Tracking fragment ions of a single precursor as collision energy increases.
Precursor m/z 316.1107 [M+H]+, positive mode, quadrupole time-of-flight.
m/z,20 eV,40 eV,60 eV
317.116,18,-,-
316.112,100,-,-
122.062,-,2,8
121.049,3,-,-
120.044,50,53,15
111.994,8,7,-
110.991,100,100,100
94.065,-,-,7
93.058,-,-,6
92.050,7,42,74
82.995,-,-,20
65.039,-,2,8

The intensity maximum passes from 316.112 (C16H18N3O2S+) at low energy to 110.991 (C5H3OS+) at high energy.
1. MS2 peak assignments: 120.044 C7H6NO+; 110.991 C5H3OS+; 92.050 C6H6N+; 82.995 C4H3S+
2. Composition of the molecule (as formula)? C16H17N3O2S
3. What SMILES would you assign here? Cc1ccc(C(=O)N2CCN(C(=O)c3ccsc3)CC2)cn1
